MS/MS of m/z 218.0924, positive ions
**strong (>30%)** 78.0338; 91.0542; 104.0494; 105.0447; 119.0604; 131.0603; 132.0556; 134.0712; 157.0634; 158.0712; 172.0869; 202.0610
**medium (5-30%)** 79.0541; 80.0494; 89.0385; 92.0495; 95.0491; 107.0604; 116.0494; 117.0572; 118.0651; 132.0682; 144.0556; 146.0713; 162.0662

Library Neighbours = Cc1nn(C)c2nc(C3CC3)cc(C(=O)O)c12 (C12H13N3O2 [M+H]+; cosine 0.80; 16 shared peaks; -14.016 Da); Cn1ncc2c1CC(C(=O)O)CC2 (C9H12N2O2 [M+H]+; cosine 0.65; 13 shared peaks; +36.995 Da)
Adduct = [M+H]+
Candidate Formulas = C11H11N3O2 (0.0 ppm), C8H15ClF3N (+2.8 ppm), C6H12ClN7 (+3.9 ppm), C6H14F3N3S (-4.3 ppm)
Formula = C11H11N3O2
Fragments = 202.0610 C10H8N3O2+, 172.0869 C10H10N3+, 158.0712 C9H8N3+, 157.0634 C9H7N3+, 146.0713 C8H8N3+, 144.0556 C8H6N3+, 134.0712 C7H8N3+, 132.0556 C7H6N3+
Smiles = Cn1ncc2c(C(=O)O)cc(C3CC3)nc21
Instrument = Orbitrap ID-X
Collision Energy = NCE 60%
